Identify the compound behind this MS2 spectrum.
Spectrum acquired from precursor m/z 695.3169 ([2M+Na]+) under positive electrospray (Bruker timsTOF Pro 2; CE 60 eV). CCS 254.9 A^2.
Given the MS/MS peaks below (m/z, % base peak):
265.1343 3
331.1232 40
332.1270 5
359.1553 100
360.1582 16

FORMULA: C18H22F2N2O2
SMILES: C1(=O)CCCN1CCN(C)C(=O)C1(c2ccc(F)cc2F)CCC1
NAME: 1-(2,4-difluorophenyl)-N-methyl-N-[2-(2-oxopyrrolidin-1-yl)ethyl]cyclobutane-1-carboxamide
